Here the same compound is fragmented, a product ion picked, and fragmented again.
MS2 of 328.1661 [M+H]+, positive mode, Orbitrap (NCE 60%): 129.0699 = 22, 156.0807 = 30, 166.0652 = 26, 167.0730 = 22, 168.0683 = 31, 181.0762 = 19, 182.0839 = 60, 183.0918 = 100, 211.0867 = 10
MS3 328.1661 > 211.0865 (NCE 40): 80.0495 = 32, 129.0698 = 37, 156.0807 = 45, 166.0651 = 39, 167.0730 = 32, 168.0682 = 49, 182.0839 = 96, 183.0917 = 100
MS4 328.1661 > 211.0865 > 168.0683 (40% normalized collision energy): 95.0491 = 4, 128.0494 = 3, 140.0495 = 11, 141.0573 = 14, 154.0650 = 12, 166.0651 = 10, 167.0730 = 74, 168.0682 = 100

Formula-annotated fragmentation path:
C18H22N3O3+ -(C5H11NO2)-> C13H11N2O+ -(C2H3O)-> C11H8N2+
State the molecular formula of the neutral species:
C18H21N3O3
What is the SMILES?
O=C(NCC1COCCO1)c1cnn(-c2ccccc2)c1C1CC1
